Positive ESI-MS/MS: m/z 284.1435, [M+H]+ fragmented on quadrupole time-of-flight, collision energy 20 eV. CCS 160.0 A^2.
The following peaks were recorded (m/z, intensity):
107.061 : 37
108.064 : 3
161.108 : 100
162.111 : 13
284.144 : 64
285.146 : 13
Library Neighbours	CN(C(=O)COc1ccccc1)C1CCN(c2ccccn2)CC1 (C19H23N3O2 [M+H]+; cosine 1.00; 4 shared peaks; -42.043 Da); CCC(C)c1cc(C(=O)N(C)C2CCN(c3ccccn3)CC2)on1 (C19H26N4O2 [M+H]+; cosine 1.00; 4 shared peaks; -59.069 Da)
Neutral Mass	283.1354
Formula	C13H21N3O2S
Fragments	161.108 C10H13N2+, 107.061 C6H7N2+
Smiles	CCN(C1CCN(c2ccccn2)CC1)S(C)(=O)=O
